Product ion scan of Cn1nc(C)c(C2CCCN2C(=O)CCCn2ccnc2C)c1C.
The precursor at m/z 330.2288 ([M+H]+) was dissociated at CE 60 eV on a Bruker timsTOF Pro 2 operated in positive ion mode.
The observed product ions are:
# ProductMz|RA|Ion
163.123|1.000|C10H15N2+
147.092|0.741|C9H11N2+
123.092|0.521|C7H11N2+
148.099|0.494|C9H12N2+
133.076|0.320|C8H9N2+
107.073|0.293|C7H9N+
122.097|0.230|C8H12N+
109.077|0.173|C6H9N2+
106.065|0.121|C7H8N+
161.108|0.097|C10H13N2+
108.080|0.092|C7H10N+
111.092|0.092|C6H11N2+
Collision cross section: 169.1
